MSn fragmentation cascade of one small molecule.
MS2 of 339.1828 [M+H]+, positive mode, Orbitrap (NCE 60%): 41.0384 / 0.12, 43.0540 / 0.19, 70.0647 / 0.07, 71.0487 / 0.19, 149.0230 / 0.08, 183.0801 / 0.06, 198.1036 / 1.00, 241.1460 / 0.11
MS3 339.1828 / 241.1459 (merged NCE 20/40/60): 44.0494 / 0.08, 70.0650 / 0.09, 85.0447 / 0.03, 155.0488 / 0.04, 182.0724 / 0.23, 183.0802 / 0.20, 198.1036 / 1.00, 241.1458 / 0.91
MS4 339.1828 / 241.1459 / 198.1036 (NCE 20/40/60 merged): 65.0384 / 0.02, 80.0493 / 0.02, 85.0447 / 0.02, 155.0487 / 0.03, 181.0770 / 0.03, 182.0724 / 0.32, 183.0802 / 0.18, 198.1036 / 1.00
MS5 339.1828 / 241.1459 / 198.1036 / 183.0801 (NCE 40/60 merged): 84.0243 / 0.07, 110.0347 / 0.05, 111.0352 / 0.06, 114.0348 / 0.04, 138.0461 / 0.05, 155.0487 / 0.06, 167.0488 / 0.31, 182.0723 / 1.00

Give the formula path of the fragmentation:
C16H24FN4O3+, minus C5H6O2 gives C11H18FN4O+, minus C2H5N gives C9H13FN3O+, minus CH3 gives C8H10FN3O+
formula: C16H23FN4O3
smiles: CC(C)c1nc(N2CCN(C(=O)C3CCOC3)CC2)[nH]c(=O)c1F
